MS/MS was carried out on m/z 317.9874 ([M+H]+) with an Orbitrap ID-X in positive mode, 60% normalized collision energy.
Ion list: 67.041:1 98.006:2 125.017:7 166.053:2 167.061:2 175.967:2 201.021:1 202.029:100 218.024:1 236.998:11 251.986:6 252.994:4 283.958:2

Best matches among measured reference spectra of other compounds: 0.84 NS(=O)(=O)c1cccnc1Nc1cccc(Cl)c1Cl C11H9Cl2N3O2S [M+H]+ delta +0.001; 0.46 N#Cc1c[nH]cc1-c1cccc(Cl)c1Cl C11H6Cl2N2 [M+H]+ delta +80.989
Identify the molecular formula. C11H9Cl2N3O2S
Top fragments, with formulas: 236.998 C11H7Cl2N2+, 202.029 C11H7ClN2+
Which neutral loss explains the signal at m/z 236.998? H3NO2S
Rings/DBs: 8
Connectivity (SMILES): c1cncc(S(N)(=O)=O)c1Nc1ccc(Cl)c(Cl)c1
